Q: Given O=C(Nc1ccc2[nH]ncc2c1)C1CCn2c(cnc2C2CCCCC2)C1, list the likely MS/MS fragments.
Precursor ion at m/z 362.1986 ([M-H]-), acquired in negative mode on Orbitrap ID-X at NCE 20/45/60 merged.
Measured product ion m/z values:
67.0183 -- 23; 104.0499 -- 3; 105.0453 -- 4;
131.0483 -- 7; 132.0560 -- 63; 158.0354 -- 4;
175.1232 -- 4; 200.0820 -- 11; 203.1544 -- 2;
229.1339 -- 5; 362.1985 -- 100
